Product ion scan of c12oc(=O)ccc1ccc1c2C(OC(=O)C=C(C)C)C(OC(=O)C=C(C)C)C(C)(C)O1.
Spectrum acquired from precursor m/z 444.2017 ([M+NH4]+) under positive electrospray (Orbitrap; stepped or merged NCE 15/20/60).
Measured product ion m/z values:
55.0540 179
83.0489 716
175.0390 32
227.0705 80
281.1178 25
327.1229 999
